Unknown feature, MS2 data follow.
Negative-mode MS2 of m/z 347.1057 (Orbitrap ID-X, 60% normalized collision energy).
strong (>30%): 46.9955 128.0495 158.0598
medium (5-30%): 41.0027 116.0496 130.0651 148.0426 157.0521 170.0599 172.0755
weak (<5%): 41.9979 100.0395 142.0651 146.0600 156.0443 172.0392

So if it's [M-H]-, the molecule itself is 347.1057 + 1.0073 = 348.1130 Da.
46 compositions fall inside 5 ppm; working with C17H20N2O4S (-4.0 ppm; RDBE 9).
Fragment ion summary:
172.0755 C11H10NO-, loss of C6H9NO3S
170.0599 C11H8NO-, loss of C6H11NO3S
158.0598 C10H8NO-, loss of C7H11NO3S
130.0651 C9H8N-, loss of C8H11NO4S
128.0495 C9H6N-, loss of C8H13NO4S
116.0496 C8H6N-, loss of C9H13NO4S
46.9955 CH3S-, loss of C16H16N2O4
Substructures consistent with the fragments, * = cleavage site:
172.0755 *Cn1cc(C(C)=O)c2ccccc21
170.0599 *Cn1cc(C(C)=O)c2ccccc21
158.0598 *n1cc(C(C)=O)c2ccccc21
130.0651 *Cn1cc(*)c2ccccc21
Class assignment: Amino acids, peptides, and analogues
Everything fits EiM08-11071, C17H20N2O4S, SMILES CSCCC(NC(=O)Cn1cc(C(C)=O)c2ccccc21)C(=O)O.
